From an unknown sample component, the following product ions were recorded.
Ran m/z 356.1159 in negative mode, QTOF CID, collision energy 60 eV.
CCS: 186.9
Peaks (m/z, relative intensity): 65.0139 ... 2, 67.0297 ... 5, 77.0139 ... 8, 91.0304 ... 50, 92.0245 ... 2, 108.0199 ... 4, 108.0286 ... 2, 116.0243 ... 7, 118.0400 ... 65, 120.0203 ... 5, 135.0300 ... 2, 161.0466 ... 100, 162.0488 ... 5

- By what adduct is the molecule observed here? [M-H]-
- Give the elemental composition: C20H15N5O2
- Predicted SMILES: NC(=O)c1cnn2c(C(=O)Nc3ccccc3-c3ccccc3)ccnc12
